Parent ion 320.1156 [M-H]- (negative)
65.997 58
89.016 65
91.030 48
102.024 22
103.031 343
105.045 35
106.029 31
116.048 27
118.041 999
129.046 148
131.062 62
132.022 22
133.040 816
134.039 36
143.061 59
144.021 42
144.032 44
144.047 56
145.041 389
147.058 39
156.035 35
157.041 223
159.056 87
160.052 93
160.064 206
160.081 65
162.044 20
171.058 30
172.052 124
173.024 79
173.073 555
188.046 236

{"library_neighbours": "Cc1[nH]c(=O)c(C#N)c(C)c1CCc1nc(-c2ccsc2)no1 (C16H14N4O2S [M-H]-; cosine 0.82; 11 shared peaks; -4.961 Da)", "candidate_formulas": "C17H15N5O2 (+0.9 ppm), C14H21F2NO3S (+5.8 ppm), C11H23ClF3N3S (-7.6 ppm), C15H14F3N5 (+8.6 ppm); 46 CHNOPSFCl formulas within 10 ppm", "formula": "C17H15N5O2", "precursor_ion": "C17H14N5O2-", "smiles": "Cc1[nH]c(=O)c(C#N)c(C)c1CCc1nc(-c2ccccn2)no1", "name": "4,6-dimethyl-2-oxo-5-{2-[3-(pyridin-2-yl)-1,2,4-oxadiazol-5-yl]ethyl}-1,2-dihydropyridine-3-carbonitrile", "instrument": "Bruker timsTOF Pro 2", "collision_energy": "60 eV", "ccs": "183.8"}
